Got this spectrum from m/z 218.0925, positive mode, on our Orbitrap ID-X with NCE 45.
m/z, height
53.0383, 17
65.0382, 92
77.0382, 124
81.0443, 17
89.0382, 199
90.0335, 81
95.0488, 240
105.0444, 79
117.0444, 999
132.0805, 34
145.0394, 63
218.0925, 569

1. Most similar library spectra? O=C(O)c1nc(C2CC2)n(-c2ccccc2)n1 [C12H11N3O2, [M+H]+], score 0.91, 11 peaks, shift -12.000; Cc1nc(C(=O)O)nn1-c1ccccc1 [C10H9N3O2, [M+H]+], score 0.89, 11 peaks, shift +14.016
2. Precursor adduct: [M+H]+
3. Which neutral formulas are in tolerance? C11H11N3O2 (+0.4 ppm), C8H15ClF3N (+3.3 ppm), C6H14F3N3S (-3.8 ppm), C6H12ClN7 (+4.4 ppm), C8H12FN3O3 (-4.8 ppm)
4. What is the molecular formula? C11H11N3O2
5. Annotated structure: c1ccccc1-n1nc(C(=O)O)nc1CC
